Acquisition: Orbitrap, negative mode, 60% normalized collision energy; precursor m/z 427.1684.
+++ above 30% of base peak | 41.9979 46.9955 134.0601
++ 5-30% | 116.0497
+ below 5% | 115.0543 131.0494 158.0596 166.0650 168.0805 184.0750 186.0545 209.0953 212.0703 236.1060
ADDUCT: [M-H]-
FORMULA: C23H28N2O4S
FRAGMENTS: 212.0703 C13H10NO2-; 186.0545 C11H8NO2-; 158.0596 C10H8NO-; 134.0601 C8H8NO-; 116.0497 C8H6N-; 115.0543 C9H7-; 46.9955 CH3S-; 41.9979 CNO-
DIAGNOSTIC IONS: 41.9979 = cyanate
SMILES: O=C(NC(Cc1ccccc1)C(=O)NC(CCSC)C(=O)OC)c1ccc(C)cc1
